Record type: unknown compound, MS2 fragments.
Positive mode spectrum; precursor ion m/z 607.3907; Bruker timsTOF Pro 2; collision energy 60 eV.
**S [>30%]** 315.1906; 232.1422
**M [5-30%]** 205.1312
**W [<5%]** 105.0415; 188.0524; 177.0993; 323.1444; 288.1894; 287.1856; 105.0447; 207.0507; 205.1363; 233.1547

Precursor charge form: [2M+Na]+. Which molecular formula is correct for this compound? C14H24N6O. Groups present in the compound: urea. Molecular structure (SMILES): CCC1(CNC(=O)NCc2nnnn2C2CC2)CCCC1.
